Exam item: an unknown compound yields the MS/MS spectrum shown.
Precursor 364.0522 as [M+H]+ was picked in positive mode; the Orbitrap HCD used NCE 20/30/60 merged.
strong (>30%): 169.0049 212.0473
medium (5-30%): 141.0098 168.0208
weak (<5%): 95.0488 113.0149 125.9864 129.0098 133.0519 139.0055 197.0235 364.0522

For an [M+H]+ ion, the uncharged species has mass 364.0522 - 1.0073 = 363.0449 Da.
Mass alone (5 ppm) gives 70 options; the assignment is C16H14ClN3O3S, error +1.3 ppm, RDBE 11.
Fragment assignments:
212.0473 C10H11ClNO2+, loss of C6H4N2OS
169.0049 C8H6ClO2+, loss of C8H9N3OS
168.0208 C8H7ClNO+, loss of C8H8N2O2S
141.0098 C7H6ClO+, loss of C9H9N3O2S
Suggested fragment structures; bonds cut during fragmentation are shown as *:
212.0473 *CCNC(=O)c1ccc(Cl)cc1OC
169.0049 *C(=O)c1ccc(Cl)cc1OC
168.0208 *CNC(=O)c1ccc(Cl)cc1*
141.0098 *c1ccc(Cl)cc1OC
This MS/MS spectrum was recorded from COc1cc(Cl)ccc1C(=O)NCCn1cnc2ccsc2c1=O, which has the formula C16H14ClN3O3S.
